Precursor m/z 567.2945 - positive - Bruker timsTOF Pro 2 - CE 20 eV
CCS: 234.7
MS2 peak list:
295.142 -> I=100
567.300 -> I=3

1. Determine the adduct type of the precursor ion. [2M+Na]+
2. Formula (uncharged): C16H20N2O2
3. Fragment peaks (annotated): 295.142 C16H20N2NaO2+
